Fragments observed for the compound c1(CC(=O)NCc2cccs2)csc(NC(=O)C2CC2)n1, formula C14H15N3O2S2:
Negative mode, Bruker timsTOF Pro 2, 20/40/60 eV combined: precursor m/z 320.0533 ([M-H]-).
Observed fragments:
strong (>30%): 109.041 181.044 320.054
medium (5-30%): 101.007
